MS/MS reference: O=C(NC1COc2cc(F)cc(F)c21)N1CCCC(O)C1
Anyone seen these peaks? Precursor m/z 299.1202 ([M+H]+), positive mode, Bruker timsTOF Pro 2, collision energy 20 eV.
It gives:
+++, above 30% of base peak: 84.0820	145.0980 | ++, 5-30%: 127.0875	128.0713	155.0311	299.1203 | +, below 5%: 102.0922	127.0368
